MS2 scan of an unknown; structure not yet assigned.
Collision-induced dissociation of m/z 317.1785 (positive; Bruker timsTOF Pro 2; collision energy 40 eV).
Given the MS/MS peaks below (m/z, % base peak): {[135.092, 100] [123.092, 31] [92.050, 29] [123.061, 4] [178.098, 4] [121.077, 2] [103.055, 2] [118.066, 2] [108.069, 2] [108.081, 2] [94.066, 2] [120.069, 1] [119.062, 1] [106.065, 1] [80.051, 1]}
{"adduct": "[M+H]+", "formula": "C17H21FN4O", "smiles": "c1cnc(N(C)C)c(CNC(=O)NC(C)c2ccc(F)cc2)c1"}
